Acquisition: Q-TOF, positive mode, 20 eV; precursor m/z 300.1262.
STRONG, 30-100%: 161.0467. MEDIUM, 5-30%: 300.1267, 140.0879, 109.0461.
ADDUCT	[M+H]+
FORMULA	C15H14FN5O
FRAGMENTS	161.0467 C7H5N4O+, 140.0879 C8H11FN+, 109.0461 C7H6F+
DIAGNOSTIC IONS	109.0461 = fluorobenzyl
NAME	1-[(2-fluorophenyl)methyl]-1-methyl-3-{[1,2,4]triazolo[4,3-a]pyridin-3-yl}urea
SMILES	c1(F)ccccc1CN(C)C(=O)Nc1nnc2ccccn12
